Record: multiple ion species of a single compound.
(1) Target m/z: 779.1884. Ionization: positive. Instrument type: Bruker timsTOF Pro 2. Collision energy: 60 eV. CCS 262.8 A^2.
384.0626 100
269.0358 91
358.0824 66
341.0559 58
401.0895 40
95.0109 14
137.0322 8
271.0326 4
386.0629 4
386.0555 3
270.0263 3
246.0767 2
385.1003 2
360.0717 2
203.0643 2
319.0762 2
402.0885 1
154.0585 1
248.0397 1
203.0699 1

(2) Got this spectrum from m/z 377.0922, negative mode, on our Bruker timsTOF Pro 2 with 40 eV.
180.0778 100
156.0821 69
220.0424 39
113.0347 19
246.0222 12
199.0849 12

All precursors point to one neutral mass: 378.0996 from 779.1884 as [2M+Na]+; 378.0995 from 377.0922 as [M-H]-.
Chemical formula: C16H18N4O5S. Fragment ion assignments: from the [2M+Na]+ precursor, 384.0626 C16H15N3NaO5S+; 269.0358 C12H10N2NaO2S+; 137.0322 C4H6N2NaO2+. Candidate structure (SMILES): Cc1ccc(S(=O)(=O)n2ccc(C(=O)NCCC(=O)NC(N)=O)c2)cc1.
